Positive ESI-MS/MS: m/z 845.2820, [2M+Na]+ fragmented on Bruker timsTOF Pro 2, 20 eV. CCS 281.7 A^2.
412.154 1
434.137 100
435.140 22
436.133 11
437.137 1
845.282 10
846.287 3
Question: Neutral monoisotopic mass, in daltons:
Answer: 411.1462
Question: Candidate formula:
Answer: C21H22ClN5O2
